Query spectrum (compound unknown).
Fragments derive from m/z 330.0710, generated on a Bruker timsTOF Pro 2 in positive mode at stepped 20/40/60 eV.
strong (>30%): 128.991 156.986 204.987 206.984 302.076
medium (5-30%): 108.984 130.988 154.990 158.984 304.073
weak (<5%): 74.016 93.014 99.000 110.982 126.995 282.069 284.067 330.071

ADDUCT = [M+H-NH3]+
FORMULA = C15H17ClF2N2O3
SMILES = CN(C(=O)c1cc(Cl)ccc1OC(F)F)C1(C(N)=O)CCCC1
